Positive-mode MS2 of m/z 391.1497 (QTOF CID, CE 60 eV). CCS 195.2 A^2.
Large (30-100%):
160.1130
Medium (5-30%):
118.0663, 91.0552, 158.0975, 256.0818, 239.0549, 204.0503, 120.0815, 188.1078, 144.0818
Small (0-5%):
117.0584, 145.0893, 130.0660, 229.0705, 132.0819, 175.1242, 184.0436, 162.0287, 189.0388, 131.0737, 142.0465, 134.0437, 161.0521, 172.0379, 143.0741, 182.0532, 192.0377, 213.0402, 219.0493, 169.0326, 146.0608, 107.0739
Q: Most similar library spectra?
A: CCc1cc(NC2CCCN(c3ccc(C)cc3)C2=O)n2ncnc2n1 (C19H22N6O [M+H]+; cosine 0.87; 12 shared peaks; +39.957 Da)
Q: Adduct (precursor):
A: [M+H]+
Q: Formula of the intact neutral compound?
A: C18H17F3N6O
Q: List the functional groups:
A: lactam, benzene ring, pyrimidine, trifluoromethyl
Q: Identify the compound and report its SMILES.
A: Cc1ccc(N2CCCC(Nc3cc(C(F)(F)F)nc4ncnn34)C2=O)cc1
